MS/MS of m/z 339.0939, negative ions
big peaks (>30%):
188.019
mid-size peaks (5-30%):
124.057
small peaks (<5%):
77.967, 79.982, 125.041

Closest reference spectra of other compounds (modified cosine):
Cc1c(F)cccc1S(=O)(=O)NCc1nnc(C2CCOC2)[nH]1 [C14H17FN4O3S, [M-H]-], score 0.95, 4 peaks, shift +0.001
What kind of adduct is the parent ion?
[M-H]-
Possible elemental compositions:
C14H17FN4O3S (+1.9 ppm), C12H19F3N4S2 (+2.5 ppm), C13H22ClFN2O3S (-3.5 ppm), C8H20Cl2F2N6O2 (+5.6 ppm), C17H19F2O3P (-8.3 ppm); 91 CHNOPSFCl formulas within 10 ppm
Formula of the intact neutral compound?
C14H17FN4O3S
Canonical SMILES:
Cc1ccc(F)cc1S(=O)(=O)NCc1nnc(C2CCOC2)[nH]1
Instrument:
Bruker timsTOF Pro 2
Energy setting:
40 eV
Collision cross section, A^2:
179.4
